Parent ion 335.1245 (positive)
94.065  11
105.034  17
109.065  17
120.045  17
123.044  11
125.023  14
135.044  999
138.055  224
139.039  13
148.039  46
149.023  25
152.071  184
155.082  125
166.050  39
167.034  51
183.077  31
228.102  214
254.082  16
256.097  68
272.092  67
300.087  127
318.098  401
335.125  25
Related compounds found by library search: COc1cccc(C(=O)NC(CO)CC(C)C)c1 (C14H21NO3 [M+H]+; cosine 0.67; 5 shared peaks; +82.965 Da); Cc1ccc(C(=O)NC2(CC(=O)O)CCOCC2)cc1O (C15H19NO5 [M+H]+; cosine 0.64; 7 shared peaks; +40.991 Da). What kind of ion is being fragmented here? [M+H]+. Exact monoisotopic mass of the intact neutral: 334.1165. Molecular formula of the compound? C16H18N2O6. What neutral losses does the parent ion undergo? H3N (ammonia) to 318.098. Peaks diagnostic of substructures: 135.044 = methylenedioxybenzyl or methoxybenzoyl. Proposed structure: COc1cccc(C(=O)NC2CC(N)(C(=O)O)C3C(C(=O)O)C23)c1. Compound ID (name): (1S,2S,4S,5R,6S)-2-amino-4-((3-methoxybenzene-1-carbonyl)amino)bicyclo(3.1.0)hexane-2,6-dicarboxylic acid. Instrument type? Orbitrap ID-X. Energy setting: NCE 20%.
